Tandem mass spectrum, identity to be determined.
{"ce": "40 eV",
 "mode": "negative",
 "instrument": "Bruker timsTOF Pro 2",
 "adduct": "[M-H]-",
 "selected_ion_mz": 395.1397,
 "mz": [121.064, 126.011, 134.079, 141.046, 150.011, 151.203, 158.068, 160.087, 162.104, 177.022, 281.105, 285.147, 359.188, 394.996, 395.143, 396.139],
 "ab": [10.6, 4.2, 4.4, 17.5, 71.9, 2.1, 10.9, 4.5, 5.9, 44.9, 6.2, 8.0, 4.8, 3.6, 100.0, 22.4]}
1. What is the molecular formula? C20H21ClN6O
2. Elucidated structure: O=C(c1ccn(-c2ccccc2Cl)n1)N1CCCC(c2n[nH]c(C3CC3)n2)C1
3. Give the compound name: 1-[1-(2-chlorophenyl)-1H-pyrazole-3-carbonyl]-3-(5-cyclopropyl-1H-1,2,4-triazol-3-yl)piperidine
